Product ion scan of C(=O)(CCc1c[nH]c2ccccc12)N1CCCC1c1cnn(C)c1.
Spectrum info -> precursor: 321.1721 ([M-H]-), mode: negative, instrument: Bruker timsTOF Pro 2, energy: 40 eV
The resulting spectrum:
**high [30-100%]** 192.1140 [C10H14N3O-] / 123.0934 [C7H11N2-] / 81.0459 [C4H5N2-]
**mid [5-30%]** 150.1050 [C8H12N3-] / 123.0572 / 121.0767 [C7H9N2-] / 110.0622 [C6H8NO-]
**low [0-5%]** 136.0882 [C7H10N3-] / 136.0859 / 133.0787 [C8H9N2-]
Collision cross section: 173.8
